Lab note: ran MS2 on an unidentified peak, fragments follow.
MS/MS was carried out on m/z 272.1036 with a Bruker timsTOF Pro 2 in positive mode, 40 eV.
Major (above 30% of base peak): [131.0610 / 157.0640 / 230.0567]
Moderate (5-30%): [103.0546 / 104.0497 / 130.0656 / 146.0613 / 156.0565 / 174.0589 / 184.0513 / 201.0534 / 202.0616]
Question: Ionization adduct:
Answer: [M+H]+
Question: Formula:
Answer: C14H13N3O3
Question: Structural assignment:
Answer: CC(C)n1ncc2c(C(=O)O)cc(-c3ccco3)nc21
